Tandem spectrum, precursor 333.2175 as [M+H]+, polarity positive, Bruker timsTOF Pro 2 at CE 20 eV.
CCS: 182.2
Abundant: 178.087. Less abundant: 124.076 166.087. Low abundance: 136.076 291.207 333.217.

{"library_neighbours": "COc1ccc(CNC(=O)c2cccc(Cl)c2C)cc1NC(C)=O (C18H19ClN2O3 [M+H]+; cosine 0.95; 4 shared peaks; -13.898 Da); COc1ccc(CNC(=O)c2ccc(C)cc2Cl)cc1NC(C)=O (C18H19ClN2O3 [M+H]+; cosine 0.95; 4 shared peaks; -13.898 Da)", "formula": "C19H28N2O3", "smiles": "COc1ccc(CNC(=O)CC2CCCCCC2)cc1NC(C)=O"}
